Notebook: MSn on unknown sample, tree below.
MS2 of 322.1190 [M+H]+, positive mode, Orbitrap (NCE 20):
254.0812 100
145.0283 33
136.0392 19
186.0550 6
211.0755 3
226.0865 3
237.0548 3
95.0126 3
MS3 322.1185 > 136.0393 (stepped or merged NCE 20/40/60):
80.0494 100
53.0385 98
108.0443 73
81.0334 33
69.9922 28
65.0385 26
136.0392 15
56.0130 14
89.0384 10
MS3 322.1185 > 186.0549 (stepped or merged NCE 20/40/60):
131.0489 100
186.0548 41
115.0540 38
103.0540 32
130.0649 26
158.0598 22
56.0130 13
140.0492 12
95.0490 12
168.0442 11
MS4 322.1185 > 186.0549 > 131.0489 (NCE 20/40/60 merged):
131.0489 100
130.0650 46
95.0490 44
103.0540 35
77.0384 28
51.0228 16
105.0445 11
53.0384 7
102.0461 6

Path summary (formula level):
C18H16N3O3+ -(C11H10N2O)-> C7H6NO2+
C18H16N3O3+ -(C7H8N2O)-> C11H8NO2+ -(C2HNO)-> C9H7O+
Which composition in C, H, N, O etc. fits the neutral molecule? C18H15N3O3
SMILES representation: c12ccccc1oc(C(=O)NCC(c1ccco1)n1cccn1)c2
